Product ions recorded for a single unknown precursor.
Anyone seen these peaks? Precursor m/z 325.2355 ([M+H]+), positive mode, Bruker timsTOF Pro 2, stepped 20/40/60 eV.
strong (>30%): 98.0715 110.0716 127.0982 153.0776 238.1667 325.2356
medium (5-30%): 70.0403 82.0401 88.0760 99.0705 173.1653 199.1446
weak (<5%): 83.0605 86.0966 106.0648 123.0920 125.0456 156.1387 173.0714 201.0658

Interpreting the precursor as [M+H]+ gives M = 325.2355 - 1.0073, i.e. 324.2282 Da.
My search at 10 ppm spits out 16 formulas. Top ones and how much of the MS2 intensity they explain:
C15H28N6O2 +2.6 ppm, 97%
C10H26F2N10 -8.6 ppm, 45%
C20H28N4 -9.8 ppm, 64%
The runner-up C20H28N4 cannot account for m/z 153.0776, which C15H28N6O2 explains as C6H9N4O+.
Fragment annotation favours C15H28N6O2, with a +2.6 ppm error and RDBE of 5.
Proposed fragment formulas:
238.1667 C11H20N5O+, loss of morpholine (C4H9NO)
153.0776 C6H9N4O+, loss of C9H20N2O
127.0982 C5H11N4+, loss of C10H18N2O2
110.0716 C5H8N3+, loss of C10H21N3O2
98.0715 C4H8N3+, loss of C11H21N3O2
Pretty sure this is 3-[(4-ethyl-4H-1,2,4-triazol-3-yl)methyl]-1-[2-methyl-2-(morpholin-4-yl)butyl]urea, C15H28N6O2, SMILES C1CN(C(C)(CC)CNC(=O)NCc2nncn2CC)CCO1.
